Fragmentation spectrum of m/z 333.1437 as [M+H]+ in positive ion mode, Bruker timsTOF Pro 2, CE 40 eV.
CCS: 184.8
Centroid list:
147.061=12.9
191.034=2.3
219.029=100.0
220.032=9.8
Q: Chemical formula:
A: C18H21FN2OS
Q: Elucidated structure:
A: CNCC1CCN(C(=O)c2cc(C)c(-c3ccc(F)cc3)s2)C1
